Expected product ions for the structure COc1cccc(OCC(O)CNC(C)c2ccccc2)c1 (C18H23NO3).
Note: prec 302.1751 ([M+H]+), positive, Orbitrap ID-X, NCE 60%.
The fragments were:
above 30% of base peak: 105.070 [C8H9+]
5-30%: 79.054 [C6H7+] 103.054 [C8H7+]
below 5%: 56.049 [C3H6N+] 74.060 [C3H8NO+] 125.059 [C7H9O2+] 135.080 [C9H11O+] 95.049 [C6H7O+]
